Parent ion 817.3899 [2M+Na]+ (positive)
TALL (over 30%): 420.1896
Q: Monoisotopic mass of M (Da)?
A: 397.2002
Q: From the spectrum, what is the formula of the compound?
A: C22H27N3O4
Q: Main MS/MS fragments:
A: 420.1896 C22H27N3NaO4+
Q: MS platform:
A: Bruker timsTOF Pro 2
Q: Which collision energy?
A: stepped 20/40/60 eV
Q: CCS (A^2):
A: 280.8
